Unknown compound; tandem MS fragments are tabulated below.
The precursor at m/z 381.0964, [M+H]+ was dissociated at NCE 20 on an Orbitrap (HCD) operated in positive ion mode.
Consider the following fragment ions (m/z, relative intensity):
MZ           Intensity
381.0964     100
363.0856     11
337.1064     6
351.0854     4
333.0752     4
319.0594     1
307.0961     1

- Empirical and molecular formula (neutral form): C21H16O7
- Resolved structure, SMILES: COc1cc2c(O)c3c(c(-c4ccc5c(c4)OCO5)c2cc1OC)C(=O)OC3
- Name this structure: Diphyllin
